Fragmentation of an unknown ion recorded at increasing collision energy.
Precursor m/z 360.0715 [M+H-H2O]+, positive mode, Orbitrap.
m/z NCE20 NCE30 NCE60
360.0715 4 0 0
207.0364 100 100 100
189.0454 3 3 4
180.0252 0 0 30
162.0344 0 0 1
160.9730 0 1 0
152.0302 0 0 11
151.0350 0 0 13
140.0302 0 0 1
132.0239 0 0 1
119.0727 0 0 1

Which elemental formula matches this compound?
C18H14ClF2N3O2
Proposed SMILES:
O=C(NCC(O)c1cccc(Cl)c1)c1cn[nH]c1-c1c(F)cccc1F
